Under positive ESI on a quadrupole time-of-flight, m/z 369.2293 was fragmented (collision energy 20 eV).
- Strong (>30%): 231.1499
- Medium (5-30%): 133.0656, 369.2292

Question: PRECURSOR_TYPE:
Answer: [M+H]+
Question: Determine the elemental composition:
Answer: C21H28N4O2
Question: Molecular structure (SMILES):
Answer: CCc1ccc(C(=O)N2CCN(Cc3nc(C4CCCC4)no3)CC2)cc1
